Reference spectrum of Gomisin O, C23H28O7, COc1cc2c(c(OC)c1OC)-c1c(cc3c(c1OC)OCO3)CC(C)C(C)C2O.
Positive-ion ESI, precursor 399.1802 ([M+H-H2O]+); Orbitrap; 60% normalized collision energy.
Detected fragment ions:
255.0649 (33.6)
256.0728 (27.1)
257.0808 (29.3)
279.1016 (29.7)
284.0682 (41.0)
285.0759 (43.2)
291.1016 (26.5)
295.1332 (31.7)
297.0757 (28.1)
299.0914 (100.0)
300.0629 (41.0)
311.0913 (24.9)
315.0861 (50.4)
322.1199 (25.6)
323.1276 (40.9)
353.1378 (26.0)
